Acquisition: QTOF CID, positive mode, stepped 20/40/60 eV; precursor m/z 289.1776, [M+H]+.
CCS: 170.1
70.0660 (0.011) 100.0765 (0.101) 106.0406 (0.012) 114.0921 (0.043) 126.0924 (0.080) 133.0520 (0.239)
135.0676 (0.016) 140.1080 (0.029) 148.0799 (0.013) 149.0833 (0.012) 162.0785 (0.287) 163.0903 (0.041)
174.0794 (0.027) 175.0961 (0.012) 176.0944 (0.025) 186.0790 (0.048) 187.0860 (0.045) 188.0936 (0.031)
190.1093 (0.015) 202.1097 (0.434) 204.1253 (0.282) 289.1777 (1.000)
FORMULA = C14H20N6O
PRECURSOR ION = C14H21N6O+
FRAGMENTS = 204.1253 C10H14N5+, 202.1097 C10H12N5+, 162.0785 C7H8N5+, 133.0520 C6H5N4+, 100.0765 C5H10NO+
DIAGNOSTIC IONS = 100.0765 = methylene-morpholinium
SMILES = Cn1ncc2c(N3CC(C)(N4CCOCC4)C3)ncnc21
NAME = 4-(3-methyl-1-{1-methyl-1H-pyrazolo[3,4-d]pyrimidin-4-yl}azetidin-3-yl)morpholine
